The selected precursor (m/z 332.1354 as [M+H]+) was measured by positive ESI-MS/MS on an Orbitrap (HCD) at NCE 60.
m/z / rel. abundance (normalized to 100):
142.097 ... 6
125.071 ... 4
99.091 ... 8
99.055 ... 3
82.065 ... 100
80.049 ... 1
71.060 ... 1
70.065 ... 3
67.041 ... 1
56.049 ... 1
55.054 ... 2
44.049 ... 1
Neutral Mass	331.1281
Precursor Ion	C15H18N5O4+
Fragments	142.097 C6H12N3O+, 125.071 C6H9N2O+, 99.091 C5H11N2+, 82.065 C5H8N+, 70.065 C4H8N+
Diagnostic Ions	70.065 = pyrrolinium (proline/pyrrolidine immonium)
Formula	C15H17N5O4
Rdbe	10
Groups	tertiary amine; urea; benzene ring; pyrrolidine
Smiles	n1oc(CN2CCC(NC(N)=O)C2)nc1-c1ccc2c(c1)OCO2
